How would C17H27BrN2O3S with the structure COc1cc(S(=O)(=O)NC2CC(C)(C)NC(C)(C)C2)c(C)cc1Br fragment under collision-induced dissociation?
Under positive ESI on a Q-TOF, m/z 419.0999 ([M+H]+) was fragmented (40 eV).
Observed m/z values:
81.0701 34 C6H9+
123.1171 81 C9H15+
140.1438 145 C9H18N+
198.9758 999 C8H8BrO+
226.9819 62
262.9379 200 C8H8BrO3S+
346.0116 242 C13H17BrNO3S+
